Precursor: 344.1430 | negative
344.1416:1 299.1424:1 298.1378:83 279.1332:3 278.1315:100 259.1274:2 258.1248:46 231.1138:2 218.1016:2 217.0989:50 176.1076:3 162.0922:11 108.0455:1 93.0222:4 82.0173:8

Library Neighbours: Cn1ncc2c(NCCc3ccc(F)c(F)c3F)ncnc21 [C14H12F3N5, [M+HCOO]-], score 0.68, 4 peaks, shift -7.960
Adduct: [M+HCOO]-
Neutral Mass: 299.1445
Formula: C14H19F2N3O2
Smiles: C1(Oc2cc(CNC(=O)NCC(F)F)ccn2)CCCC1
Instrument: Bruker timsTOF Pro 2
Collision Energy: 20/40/60 eV combined
Ccs: 185.2
